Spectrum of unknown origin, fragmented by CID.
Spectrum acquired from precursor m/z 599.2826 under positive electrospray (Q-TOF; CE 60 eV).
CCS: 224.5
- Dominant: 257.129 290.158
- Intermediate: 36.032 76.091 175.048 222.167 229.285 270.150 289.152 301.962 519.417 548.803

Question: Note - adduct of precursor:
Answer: [2M+Na]+
Question: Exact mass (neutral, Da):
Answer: 288.1474
Question: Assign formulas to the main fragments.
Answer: 257.129 C15H17N2O2+
Question: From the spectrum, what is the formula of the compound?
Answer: C16H20N2O3
Question: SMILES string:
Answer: COC(COc1cccc(-c2nnco2)c1)C1CCCC1
